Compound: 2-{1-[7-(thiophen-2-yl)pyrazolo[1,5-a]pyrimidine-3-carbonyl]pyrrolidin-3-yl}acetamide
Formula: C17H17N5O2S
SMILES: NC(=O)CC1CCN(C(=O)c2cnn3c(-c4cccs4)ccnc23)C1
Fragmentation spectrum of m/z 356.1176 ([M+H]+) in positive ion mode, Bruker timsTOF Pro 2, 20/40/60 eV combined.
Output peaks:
# Peak m/z|Intensity (%)
121.0113|2
146.0064|3
173.0173|7
200.0285|15
228.0235|100
356.1181|19
CCS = 180.4
